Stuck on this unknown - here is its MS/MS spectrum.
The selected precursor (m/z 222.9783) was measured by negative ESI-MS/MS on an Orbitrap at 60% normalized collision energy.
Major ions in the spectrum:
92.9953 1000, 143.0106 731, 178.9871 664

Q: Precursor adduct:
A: [M-H]-
Q: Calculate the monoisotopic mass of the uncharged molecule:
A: 223.9852
Q: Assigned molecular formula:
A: C8H4ClF3O2
Q: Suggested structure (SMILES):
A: O=C(O)c1ccc(Cl)cc1C(F)(F)F
